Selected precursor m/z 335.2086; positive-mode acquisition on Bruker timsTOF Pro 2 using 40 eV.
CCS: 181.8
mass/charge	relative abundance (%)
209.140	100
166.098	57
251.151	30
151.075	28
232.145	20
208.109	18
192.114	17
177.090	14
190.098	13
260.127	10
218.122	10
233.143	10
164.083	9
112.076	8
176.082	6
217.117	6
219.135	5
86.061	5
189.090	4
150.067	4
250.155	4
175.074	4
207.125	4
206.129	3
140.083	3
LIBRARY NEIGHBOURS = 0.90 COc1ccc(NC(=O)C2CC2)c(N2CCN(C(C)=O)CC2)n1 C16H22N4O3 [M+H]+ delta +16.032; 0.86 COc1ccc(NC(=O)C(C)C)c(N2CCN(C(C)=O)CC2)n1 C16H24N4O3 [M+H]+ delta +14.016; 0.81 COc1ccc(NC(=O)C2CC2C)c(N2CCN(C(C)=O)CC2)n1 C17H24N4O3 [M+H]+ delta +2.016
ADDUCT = [M+H]+
CANDIDATE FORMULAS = C17H26N4O3 (+2.5 ppm), C15H23FN8 (-4.9 ppm), C12H26F4N4O2 (+6.4 ppm), C14H30N4O3S (-7.6 ppm), C12H24F2N8O (-8.3 ppm); 20 CHNOPSFCl formulas within 10 ppm
FORMULA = C17H26N4O3
SMILES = COc1ccc(NC(=O)CC(C)C)c(N2CCN(C(C)=O)CC2)n1
